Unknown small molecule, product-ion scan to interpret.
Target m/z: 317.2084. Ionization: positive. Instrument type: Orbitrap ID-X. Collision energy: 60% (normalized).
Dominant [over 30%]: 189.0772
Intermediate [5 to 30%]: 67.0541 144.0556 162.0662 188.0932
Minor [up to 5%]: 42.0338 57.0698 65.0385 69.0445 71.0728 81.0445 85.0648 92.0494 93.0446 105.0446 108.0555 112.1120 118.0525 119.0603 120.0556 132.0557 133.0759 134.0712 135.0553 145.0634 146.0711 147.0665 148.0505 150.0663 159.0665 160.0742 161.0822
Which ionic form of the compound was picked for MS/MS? [M+H]+. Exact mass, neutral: 316.2012. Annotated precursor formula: C16H25N6O+. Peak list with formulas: 189.0772 C9H9N4O+, 188.0932 C9H10N5+, 162.0662 C8H8N3O+, 160.0742 C8H8N4+, 144.0556 C8H6N3+, 120.0556 C6H6N3+, 112.1120 C7H14N+, 67.0541 C5H7+. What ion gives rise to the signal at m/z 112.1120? C7H14N+. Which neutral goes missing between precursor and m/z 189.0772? C7H16N2. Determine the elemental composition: C16H24N6O. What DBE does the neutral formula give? 8. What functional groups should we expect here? amide; tertiary amine; pyrazole. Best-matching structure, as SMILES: Cc1nn(C)c(-n2cccn2)c1C(=O)NC1CCCC1N(C)C.
